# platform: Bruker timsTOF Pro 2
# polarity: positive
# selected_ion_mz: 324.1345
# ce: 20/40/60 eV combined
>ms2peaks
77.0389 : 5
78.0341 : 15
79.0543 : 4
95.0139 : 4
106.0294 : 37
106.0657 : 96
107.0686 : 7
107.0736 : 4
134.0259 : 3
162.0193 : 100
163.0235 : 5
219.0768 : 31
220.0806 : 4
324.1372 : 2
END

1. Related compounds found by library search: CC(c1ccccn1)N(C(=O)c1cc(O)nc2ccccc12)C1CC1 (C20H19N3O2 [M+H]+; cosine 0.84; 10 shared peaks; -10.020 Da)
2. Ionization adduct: [M+H]+
3. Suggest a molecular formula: C18H17N3O3
4. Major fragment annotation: 162.0193 C8H4NO3+, 106.0657 C7H8N+, 106.0294 C6H4NO+
5. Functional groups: amide; pyridine; furan
6. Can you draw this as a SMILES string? CC(c1cccnc1)N(C(=O)c1ncoc1-c1ccco1)C1CC1
